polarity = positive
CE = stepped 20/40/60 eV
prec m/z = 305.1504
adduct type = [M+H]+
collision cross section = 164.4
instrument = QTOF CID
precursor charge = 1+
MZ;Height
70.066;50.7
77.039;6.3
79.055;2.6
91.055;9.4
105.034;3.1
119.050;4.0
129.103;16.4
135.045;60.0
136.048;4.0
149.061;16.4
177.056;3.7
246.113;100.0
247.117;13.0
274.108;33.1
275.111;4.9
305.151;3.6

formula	C16H20N2O4
smiles	CNC(=O)C1CCCN1C(=O)CCc1cccc2c1OCO2
